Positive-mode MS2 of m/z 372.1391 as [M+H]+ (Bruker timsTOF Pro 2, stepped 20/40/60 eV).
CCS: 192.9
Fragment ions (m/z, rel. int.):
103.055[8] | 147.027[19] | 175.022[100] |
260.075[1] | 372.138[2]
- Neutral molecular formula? C19H21N3O3S
- Elucidated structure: Cc1ccc2sc(C(=O)N3CCOCC3c3nnc(C(C)C)o3)cc2c1
- Annotated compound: 4-(5-methyl-1-benzothiophene-2-carbonyl)-3-[5-(propan-2-yl)-1,3,4-oxadiazol-2-yl]morpholine
